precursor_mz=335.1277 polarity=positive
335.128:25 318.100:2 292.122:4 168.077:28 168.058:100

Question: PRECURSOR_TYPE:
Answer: [M+H]+
Question: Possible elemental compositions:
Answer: C11H22ClF3N4S (-0.5 ppm), C9H18F4N6OS (+1.6 ppm), C16H19ClN4O2 (+2.3 ppm), C11H21F3N2O4S (+9.0 ppm); 76 CHNOPSFCl formulas within 10 ppm
Question: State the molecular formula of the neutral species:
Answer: C16H19ClN4O2
Question: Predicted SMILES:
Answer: c1cc(Cl)cc(C2(NC(=O)Nc3ccn(CCOC)n3)CC2)c1
Question: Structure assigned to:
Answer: 3-[1-(3-chlorophenyl)cyclopropyl]-1-[1-(2-methoxyethyl)-1H-pyrazol-3-yl]urea
Question: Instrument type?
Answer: Bruker timsTOF Pro 2
Question: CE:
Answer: 20 eV
Question: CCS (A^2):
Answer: 179.4
